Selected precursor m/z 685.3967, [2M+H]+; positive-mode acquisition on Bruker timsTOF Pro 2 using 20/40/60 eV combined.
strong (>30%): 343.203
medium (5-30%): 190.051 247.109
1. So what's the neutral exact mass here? 342.1943
2. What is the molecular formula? C20H26N2O3
3. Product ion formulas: 343.203 C20H27N2O3+, 247.109 C13H15N2O3+, 190.051 C10H8NO3+
4. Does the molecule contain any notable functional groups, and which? amide, lactam, benzene ring
5. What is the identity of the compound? N-(cyclohexylmethyl)-5-oxo-N-(prop-2-en-1-yl)-2,3,4,5-tetrahydro-1,4-benzoxazepine-7-carboxamide
6. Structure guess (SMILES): C=CCN(CC1CCCCC1)C(=O)c1ccc2c(c1)C(=O)NCCO2
